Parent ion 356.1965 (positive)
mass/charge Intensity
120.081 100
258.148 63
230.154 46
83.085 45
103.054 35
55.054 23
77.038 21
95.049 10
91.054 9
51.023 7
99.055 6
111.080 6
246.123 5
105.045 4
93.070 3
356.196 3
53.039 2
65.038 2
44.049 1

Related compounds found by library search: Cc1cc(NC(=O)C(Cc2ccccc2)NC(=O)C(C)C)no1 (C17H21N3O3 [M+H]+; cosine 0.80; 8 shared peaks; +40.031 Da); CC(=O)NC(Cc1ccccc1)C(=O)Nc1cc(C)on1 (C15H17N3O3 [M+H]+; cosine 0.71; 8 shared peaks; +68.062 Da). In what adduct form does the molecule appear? [M+H]+. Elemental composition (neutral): C20H25N3O3. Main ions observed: 258.148 C16H20NO2+, 230.154 C15H20NO+, 120.081 C8H10N+. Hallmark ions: 120.081 = phenylalanine immonium; 91.054 = benzyl/tropylium; 77.038 = phenyl. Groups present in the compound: amide; benzene ring. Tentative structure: Cc1cc(NC(=O)C(Cc2ccccc2)NC(=O)C2CCCCC2)no1. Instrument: Orbitrap ID-X, MSn scans merged into one pseudo-MS2. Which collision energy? NCE 15/20/40/60 merged.
